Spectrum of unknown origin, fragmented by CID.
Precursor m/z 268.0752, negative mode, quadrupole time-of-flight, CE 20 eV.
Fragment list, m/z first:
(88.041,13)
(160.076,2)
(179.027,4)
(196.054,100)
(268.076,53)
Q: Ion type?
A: [M-H]-
Q: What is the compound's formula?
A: C13H16ClNO3
Q: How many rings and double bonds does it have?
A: 6
Q: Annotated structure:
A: CC(Cc1cccc(Cl)c1)C(=O)NCCC(=O)O
